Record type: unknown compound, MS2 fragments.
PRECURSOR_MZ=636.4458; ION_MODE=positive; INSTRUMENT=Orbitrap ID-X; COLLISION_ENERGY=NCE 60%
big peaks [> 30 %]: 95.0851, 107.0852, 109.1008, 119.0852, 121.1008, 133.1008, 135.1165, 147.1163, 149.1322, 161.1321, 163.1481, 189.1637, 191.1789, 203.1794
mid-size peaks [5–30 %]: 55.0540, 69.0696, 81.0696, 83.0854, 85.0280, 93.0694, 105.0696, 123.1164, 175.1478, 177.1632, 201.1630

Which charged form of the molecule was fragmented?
[M+NH4]+
MolecularFormula:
C36H58O8
Predicted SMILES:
CC1(C)CCC2(C(=O)OC3OC(CO)C(O)C(O)C3O)CCC3(C)C(=CCC4C5(C)CCC(O)C(C)(C)C5CCC43C)C2C1
